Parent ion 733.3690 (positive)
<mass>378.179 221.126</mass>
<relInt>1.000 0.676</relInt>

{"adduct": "[2M+Na]+", "formula": "C20H25N3O3", "smiles": "COC1CC(C(=O)N2CCCC2)N(C(=O)c2cc3ccc(C)cc3[nH]2)C1", "instrument": "Bruker timsTOF Pro 2", "collision_energy": "60 eV", "ccs": "257.8"}
